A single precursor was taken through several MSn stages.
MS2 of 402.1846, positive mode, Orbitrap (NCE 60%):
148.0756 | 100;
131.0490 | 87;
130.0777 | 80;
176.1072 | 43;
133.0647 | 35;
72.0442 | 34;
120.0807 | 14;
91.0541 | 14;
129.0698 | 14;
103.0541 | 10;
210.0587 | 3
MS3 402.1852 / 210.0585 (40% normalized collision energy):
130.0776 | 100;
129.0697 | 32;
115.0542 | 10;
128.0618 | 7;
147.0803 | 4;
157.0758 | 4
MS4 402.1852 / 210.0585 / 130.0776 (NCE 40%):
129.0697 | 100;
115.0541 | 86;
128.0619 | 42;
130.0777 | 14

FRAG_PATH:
C21H28N3O3S+, minus C11H16N2O gives C10H12NO2S+, minus H2NO2S gives C10H10+
Question: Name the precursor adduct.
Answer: [M+H]+
Question: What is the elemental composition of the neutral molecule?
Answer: C21H27N3O3S
Question: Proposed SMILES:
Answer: CN(C)C(=O)c1cccc(CCNC2CCCc3ccc(S(N)(=O)=O)cc32)c1
